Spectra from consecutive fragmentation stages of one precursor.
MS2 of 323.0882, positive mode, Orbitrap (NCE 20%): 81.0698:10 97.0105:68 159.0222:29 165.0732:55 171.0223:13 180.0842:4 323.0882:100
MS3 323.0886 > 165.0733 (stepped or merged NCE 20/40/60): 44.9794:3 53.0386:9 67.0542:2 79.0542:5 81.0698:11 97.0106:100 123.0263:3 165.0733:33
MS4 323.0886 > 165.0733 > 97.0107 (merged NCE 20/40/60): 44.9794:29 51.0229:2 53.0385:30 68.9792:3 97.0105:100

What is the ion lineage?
C15H19N2O2S2+ -(C5H6N2O2S)-> C10H13S+ -(C5H8)-> C5H5S+
adduct: [M+H]+
formula: C15H18N2O2S2
smiles: O=S(=O)(NCC1(c2ccsc2)CCCC1)c1cccnc1
